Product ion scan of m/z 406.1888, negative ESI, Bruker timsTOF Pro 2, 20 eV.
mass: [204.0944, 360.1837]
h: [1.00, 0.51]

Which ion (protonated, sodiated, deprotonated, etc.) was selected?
[M+HCOO]-
Which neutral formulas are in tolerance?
C18H24FN5O2 (-2.2 ppm), C11H29FN5O5P (+4.3 ppm), C16H23F4N5 (+4.5 ppm), C20H27NO5 (+4.6 ppm), C13H30F2N3O4P (-10.0 ppm); 44 CHNOPSFCl formulas within 10 ppm
Molecular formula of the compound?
C18H24FN5O2
Can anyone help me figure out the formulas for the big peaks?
360.1837 C18H23FN5O2-, 204.0944 C11H11FN3-
How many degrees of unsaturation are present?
9
Enter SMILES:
N#Cc1c(F)cccc1N1CCN(C(=O)NCC2CNCCCO2)CC1
Compound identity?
4-(2-cyano-3-fluorophenyl)-N-[(1,4-oxazepan-2-yl)methyl]piperazine-1-carboxamide
